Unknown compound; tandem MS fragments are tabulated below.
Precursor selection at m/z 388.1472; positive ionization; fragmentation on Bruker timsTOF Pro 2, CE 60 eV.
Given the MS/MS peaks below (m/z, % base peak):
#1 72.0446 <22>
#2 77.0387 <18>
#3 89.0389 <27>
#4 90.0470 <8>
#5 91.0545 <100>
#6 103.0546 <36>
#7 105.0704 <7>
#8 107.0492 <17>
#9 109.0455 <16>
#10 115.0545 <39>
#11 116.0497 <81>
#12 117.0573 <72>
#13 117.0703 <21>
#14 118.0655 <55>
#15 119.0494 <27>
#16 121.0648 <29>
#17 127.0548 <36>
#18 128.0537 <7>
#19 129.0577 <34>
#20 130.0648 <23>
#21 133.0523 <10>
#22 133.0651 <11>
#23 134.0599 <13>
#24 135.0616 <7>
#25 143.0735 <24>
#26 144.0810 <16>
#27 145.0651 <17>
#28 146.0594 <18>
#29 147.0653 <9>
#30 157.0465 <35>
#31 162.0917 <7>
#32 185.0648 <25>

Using [M+H]+, the arithmetic 388.1472 - 1.0073 gives 387.1399 Da for M.
Mass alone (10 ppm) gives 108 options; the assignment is C20H19F2N3O3, error +1.2 ppm, RDBE 12.
Annotated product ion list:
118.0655 C8H8N+, loss of C12H12F2N2O3
117.0573 C8H7N+, loss of C12H13F2N2O3
116.0497 C8H6N+, loss of C12H14F2N2O3
115.0545 C9H7+, loss of C11H13F2N3O3
91.0545 C7H7+, loss of C13H13F2N3O3; benzyl/tropylium
Substructure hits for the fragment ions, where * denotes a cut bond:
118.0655 *Cc1cccc(C#N)c1
117.0573 *Cc1cccc(C#N)c1
116.0497 *Cc1cccc(C#N)c1
91.0545 *Cc1cccc(*)c1
Answer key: N-[(3-cyanophenyl)methyl]-2-[3-(difluoromethoxy)phenyl]morpholine-4-carboxamide (C20H19F2N3O3); SMILES c1cc(C#N)cc(CNC(=O)N2CCOC(c3cccc(OC(F)F)c3)C2)c1
The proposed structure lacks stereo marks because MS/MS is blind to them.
